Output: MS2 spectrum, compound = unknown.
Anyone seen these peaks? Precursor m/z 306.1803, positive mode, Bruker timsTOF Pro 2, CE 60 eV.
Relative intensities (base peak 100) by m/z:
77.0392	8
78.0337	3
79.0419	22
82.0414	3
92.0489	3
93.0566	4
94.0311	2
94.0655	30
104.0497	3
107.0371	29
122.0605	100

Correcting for [M+H]+, the parent compound comes out at 306.1803 - 1.0073 = 305.1730 Da.
Formula: C16H23N3O3, -3.0 ppm, RDBE 7 (one of 15 candidates at 10 ppm).
My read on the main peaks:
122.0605 C7H8NO+, loss of C9H16N2O2
107.0371 C6H5NO+, loss of C10H19N2O2
94.0655 C6H8N+, loss of C10H16N2O3
79.0419 C5H5N+, loss of C11H19N2O3
77.0392 C6H5+, loss of C10H19N3O3
Structure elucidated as CCc1[nH]ccc1C(=O)NC1CCC(=O)NC1C1CCCO1; its formula is C16H23N3O3.
